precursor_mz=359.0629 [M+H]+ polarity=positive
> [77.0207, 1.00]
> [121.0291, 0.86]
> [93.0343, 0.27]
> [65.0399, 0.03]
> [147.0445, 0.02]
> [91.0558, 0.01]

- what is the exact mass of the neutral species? 358.0547
- State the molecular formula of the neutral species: C13H12F2N4O4S
- SMILES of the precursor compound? CS(=O)(=O)c1nnc(NC(=O)c2ccc(OC3CC3(F)F)cc2)[nH]1
- MS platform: Bruker timsTOF Pro 2
- Collision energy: 60 eV
